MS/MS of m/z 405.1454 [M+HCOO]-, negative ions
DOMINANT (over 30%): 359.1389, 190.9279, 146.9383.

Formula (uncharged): C22H20N2O3
Instrument: Orbitrap ID-X
Energy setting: NCE 20%
